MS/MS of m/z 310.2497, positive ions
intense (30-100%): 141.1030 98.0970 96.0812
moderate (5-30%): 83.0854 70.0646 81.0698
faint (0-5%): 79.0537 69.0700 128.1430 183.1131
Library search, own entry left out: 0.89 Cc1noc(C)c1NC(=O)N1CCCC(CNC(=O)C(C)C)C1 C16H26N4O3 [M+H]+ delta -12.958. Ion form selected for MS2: [M+H]+. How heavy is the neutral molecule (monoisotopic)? 309.2416. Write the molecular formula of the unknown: C17H31N3O2. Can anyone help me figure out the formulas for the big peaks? 141.1030 C7H13N2O+, 98.0970 C6H12N+, 96.0812 C6H10N+, 83.0854 C6H11+, 70.0646 C4H8N+. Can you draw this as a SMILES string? CCN(C(=O)NCC1CCCN(C(C)=O)C1)C1CC(C)(C)C1. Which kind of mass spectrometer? Bruker timsTOF Pro 2. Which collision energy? 60 eV. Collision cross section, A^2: 180.8.
